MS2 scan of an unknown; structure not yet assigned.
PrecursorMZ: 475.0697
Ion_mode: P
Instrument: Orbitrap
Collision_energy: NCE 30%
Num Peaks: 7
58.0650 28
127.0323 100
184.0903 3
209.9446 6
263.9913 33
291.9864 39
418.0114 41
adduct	[M+H]+
neutral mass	474.0621
precursor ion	C18H24ClN4O3S3+
fragments	418.0114 C15H17ClN3O3S3+, 291.9864 C10H11ClNO3S2+, 263.9913 C9H11ClNO2S2+, 209.9446 C5H5ClNO2S2+, 184.0903 C8H14N3S+, 127.0323 C5H7N2S+, 58.0650 C3H8N+
formula	C18H23ClN4O3S3
rdbe	9
class	Piperidines / Piperidinecarboxylic acids and derivatives
groups	amide, tertiary amine, sulfonamide, piperidine, thiophene, thiazole, aryl chloride
smiles	Clc1ccc(S(=O)(=O)N2CCC(C(=O)Nc3nc4c(s3)CN(CC)CC4)CC2)s1
